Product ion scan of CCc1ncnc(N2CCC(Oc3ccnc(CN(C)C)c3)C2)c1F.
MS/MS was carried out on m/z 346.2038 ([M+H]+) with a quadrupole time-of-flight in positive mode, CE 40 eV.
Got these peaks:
194.1098 100
153.1033 28
179.0860 8
125.0519 6
177.0833 4
96.0455 4
166.0781 3
165.0833 3
192.0943 2
174.1036 2
Collision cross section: 185.4
